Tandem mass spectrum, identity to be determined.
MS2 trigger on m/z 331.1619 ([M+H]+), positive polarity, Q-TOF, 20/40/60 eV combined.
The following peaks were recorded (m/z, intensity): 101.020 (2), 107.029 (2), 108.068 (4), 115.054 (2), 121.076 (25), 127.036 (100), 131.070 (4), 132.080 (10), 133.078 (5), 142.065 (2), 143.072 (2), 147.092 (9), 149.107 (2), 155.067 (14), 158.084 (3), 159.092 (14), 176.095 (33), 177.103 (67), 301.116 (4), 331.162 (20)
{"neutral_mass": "330.1544", "precursor_ion": "C19H21F2N2O+", "fragments": "177.103 C10H13N2O+, 176.095 C10H12N2O+, 155.067 C9H9F2+, 127.036 C7H5F2+, 121.076 C7H9N2+", "formula": "C19H20F2N2O", "rdbe": "10", "groups": "lactam; aniline nitrogen; benzene ring; aryl fluoride", "smiles": "CCC(Nc1ccc2c(c1)CCCC(=O)N2)c1cc(F)ccc1F"}
